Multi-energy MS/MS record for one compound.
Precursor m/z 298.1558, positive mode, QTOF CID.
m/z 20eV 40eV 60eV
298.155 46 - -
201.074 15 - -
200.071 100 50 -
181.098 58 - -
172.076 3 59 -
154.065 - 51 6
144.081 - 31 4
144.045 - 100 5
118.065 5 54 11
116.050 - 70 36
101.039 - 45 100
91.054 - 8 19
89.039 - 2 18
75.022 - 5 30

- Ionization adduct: [M+H]+
- Which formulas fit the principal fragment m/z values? 181.098 C9H13N2O2+, 172.076 C11H10NO+, 154.065 C11H8N+, 144.081 C10H10N+, 144.045 C9H6NO+, 118.065 C8H8N+, 116.050 C8H6N+, 101.039 C8H5+
- Neutral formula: C17H19N3O2
- Propose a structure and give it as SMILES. C#Cc1cccc(NC(=O)CCc2nc(C(C)(C)C)no2)c1
